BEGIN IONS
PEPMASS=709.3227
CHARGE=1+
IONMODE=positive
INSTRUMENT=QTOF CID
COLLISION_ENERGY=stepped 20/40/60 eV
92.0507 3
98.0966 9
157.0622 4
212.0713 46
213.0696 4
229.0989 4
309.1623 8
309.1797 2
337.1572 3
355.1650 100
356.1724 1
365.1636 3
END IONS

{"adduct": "[2M+H]+", "formula": "C20H22N2O4", "fragments": "355.1650 C20H23N2O4+, 229.0989 C13H13N2O2+, 212.0713 C13H10NO2+, 98.0966 C6H12N+", "groups": "carboxylic acid; amide; benzene ring; pyridine", "smiles": "C(=O)(O)C1(NC(=O)c2cccc(OCc3cccnc3)c2)CCCCC1"}
